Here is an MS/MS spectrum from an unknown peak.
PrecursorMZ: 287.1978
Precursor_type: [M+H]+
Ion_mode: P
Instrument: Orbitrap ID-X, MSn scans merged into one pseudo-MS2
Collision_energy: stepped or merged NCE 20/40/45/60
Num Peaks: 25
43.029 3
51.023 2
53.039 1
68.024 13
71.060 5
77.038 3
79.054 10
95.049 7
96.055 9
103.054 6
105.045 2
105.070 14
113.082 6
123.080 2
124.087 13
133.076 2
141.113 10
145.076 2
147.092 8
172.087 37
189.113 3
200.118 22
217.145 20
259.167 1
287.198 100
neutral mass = 286.1906
precursor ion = C15H23N6+
fragments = 105.070 C8H9+; 103.054 C8H7+; 77.038 C6H5+
diagnostic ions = 77.038 = phenyl
formula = C15H22N6
rdbe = 8
groups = aniline nitrogen, benzene ring
smiles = CCNc1nc(NCC)nc(Nc2ccc(C)c(C)c2)n1
